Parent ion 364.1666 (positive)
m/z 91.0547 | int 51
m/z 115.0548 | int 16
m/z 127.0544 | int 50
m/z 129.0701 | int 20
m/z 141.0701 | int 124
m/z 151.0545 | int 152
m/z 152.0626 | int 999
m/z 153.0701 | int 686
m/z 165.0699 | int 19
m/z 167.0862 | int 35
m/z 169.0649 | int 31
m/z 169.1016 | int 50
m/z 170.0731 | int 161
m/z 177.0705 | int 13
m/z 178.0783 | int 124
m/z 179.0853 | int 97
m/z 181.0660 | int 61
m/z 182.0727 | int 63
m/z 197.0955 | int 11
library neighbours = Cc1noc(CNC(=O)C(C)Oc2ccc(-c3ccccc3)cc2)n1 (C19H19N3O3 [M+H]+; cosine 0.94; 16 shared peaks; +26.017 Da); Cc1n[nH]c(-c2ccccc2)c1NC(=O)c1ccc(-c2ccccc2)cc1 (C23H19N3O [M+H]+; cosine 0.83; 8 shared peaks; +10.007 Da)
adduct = [M+H]+
candidate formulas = C13H23ClFN7O2 (+2.1 ppm), C21H21N3O3 (+2.8 ppm), C16H21F4N3O2 (+6.4 ppm), C14H26FN5OS2 (+8.4 ppm); 68 CHNOPSFCl formulas within 10 ppm
formula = C21H21N3O3
smiles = O(c1ccc(-c2ccccc2)cc1)C(C)C(=O)NCc1nc(C2CC2)no1
instrument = Bruker timsTOF Pro 2
collision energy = 60 eV
ccs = 186.5
